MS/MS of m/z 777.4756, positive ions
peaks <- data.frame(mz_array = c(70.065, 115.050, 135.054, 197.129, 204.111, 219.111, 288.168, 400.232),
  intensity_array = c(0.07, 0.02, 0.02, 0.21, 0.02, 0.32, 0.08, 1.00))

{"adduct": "[2M+Na]+", "formula": "C19H31N5O3", "precursor_ion": "C38H62N10NaO6+", "smiles": "C1CC(c2noc(C(C)C)n2)N(C(=O)NC(C)C(=O)N2CCCCC2C)C1", "instrument": "Bruker timsTOF Pro 2", "collision_energy": "60 eV", "ccs": "273.1"}
